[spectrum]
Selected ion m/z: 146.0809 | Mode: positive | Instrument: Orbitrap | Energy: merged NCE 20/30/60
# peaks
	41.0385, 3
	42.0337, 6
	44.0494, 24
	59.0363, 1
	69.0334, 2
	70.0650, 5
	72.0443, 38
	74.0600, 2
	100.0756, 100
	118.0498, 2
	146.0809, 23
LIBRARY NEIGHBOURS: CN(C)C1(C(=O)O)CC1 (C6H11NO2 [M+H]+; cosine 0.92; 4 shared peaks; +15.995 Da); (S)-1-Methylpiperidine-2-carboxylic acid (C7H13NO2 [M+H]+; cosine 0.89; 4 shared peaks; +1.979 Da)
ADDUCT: [M+H]+
FORMULA: C6H11NO3
SMILES: CNC1(C(=O)O)CCOC1
